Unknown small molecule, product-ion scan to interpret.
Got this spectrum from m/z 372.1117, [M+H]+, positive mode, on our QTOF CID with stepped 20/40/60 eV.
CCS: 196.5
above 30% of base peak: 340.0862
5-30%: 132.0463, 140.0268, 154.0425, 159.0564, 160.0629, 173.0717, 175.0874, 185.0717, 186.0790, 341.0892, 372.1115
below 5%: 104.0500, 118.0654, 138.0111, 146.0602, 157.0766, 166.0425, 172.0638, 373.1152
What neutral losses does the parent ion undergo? CH4O (methanol) to 340.0862. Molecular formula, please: C19H18ClN3O3. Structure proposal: COCc1nc2cc(NC3CCN(c4ccc(Cl)cc4)C3=O)ccc2o1.
